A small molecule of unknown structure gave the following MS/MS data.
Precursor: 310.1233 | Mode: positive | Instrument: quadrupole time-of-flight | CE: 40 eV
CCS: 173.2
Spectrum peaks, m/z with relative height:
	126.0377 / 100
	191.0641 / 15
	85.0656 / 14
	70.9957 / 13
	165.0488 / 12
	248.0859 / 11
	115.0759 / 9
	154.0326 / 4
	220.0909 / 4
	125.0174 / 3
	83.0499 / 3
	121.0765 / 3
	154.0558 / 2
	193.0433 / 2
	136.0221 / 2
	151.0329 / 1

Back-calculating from [M+H]+, 310.1233 - 1.0073 yields a neutral mass of 309.1160 Da.
Even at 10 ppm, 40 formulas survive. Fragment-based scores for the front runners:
C11H20FN3O4S +0.5 ppm, 66%
C12H16FN7S -3.8 ppm, 77%
C14H19N3O3S +4.2 ppm, 89%
C9H17F2N7OS -7.5 ppm, 86%
C8H20N7O2PS +7.6 ppm, 75%
Top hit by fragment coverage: C14H19N3O3S [+4.2 ppm, RDBE 7]
MS2 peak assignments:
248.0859 C12H14N3OS+, loss of C2H6O2
220.0909 C11H14N3S+, loss of C3H6O3
126.0377 C6H8NS+, loss of C8H12N2O3
115.0759 C6H11O2+, loss of C8H9N3OS
85.0656 C5H9O+, loss of C9H11N3O2S
Annotation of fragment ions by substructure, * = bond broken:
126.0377 *Cc1csc(CC)n1
115.0759 *C1(OC)CCOCC1
85.0656 *C1(*)CCOCC1
The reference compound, CCc1nc(Cc2nc(C3(OC)CCOCC3)no2)cs1, has the formula C14H19N3O3S.
